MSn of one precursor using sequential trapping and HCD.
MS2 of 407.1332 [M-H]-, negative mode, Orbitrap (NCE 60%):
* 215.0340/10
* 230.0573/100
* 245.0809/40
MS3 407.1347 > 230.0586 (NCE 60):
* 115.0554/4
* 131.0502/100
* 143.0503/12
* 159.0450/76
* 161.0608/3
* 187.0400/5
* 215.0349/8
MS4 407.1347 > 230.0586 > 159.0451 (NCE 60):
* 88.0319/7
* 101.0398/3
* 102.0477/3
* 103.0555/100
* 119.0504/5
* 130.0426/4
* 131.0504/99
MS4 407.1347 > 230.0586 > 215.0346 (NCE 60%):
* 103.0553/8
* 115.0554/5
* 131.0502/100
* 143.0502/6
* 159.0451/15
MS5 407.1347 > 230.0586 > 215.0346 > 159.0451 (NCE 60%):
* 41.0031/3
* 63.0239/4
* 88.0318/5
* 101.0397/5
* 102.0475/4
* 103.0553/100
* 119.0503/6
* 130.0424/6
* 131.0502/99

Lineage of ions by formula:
C20H23O9- -(C7H13O5)-> C13H10O4- -(CH3)-> C12H7O4- -(C2O2)-> C10H7O2-
Q: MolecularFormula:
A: C20H24O9
Q: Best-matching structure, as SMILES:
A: c12c(OC3OC(CO)C(O)C(O)C3O)cc(OC)cc1cc(C)c(C(C)=O)c2O
Q: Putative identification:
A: Torachrysone 8-O-Glucoside
Q: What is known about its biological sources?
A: Rheum webbianum, Rheum australe and 7 more
